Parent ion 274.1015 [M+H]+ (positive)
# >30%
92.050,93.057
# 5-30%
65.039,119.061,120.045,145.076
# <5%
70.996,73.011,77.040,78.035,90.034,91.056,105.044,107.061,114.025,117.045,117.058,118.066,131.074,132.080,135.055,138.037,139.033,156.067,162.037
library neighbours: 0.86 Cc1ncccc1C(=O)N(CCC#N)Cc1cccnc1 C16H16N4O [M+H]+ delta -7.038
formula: C14H15N3OS
fragments: 145.076 C9H9N2+, 120.045 C7H6NO+, 119.061 C7H7N2+, 117.045 C7H5N2+, 93.057 C6H7N+, 92.050 C6H6N+, 78.035 C5H4N+, 77.040 C6H5+
smiles: Cc1ccc(C(=O)N(c2nc(C)cs2)C2CC2)cn1
instrument: Bruker timsTOF Pro 2
collision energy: 60 eV
ccs: 161.8
